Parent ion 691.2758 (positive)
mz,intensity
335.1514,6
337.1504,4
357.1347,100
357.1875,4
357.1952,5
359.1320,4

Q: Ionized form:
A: [2M+Na]+
Q: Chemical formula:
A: C18H23ClN2O2
Q: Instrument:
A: Bruker timsTOF Pro 2
Q: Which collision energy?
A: 20 eV
